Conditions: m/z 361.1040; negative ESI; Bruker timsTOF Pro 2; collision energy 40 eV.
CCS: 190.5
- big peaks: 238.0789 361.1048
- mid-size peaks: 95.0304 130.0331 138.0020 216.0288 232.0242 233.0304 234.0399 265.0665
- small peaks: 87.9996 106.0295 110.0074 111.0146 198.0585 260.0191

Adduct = [M-H]-
Neutral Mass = 362.1100
Formula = C18H19FN2O3S
Fragments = 234.0399 C12H9FNOS-, 138.0020 C6H4NOS-, 95.0304 C6H4F-
Groups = amide; benzene ring; morpholine; thiophene; aryl fluoride
Smiles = C1(C)CN(C(=O)c2sc(NC(=O)c3cccc(F)c3)cc2C)CCO1
Name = 3-fluoro-N-[4-methyl-5-(2-methylmorpholine-4-carbonyl)thiophen-2-yl]benzamide
